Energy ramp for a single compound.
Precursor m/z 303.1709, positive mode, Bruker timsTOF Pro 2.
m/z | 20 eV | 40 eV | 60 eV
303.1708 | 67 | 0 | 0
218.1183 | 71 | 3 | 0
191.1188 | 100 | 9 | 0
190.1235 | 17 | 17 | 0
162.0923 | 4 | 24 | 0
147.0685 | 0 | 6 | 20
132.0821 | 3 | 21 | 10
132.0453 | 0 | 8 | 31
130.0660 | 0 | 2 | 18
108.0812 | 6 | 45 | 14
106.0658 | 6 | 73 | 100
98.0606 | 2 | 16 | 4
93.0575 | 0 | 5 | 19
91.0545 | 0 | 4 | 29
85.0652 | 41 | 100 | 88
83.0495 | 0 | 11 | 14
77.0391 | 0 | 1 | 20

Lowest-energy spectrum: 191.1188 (C11H15N2O+) on top. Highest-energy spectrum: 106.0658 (C7H8N+) on top.
1. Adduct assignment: [M+H]+
2. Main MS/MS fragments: 218.1183 C13H16NO2+, 191.1188 C11H15N2O+, 190.1235 C12H16NO+, 162.0923 C10H12NO+, 147.0685 C9H9NO+, 132.0821 C9H10N+, 132.0453 C8H6NO+, 130.0660 C9H8N+
3. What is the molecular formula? C17H22N2O3
4. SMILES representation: CC1(C(=O)Nc2cccc(CN3CCCC3=O)c2)CCCO1
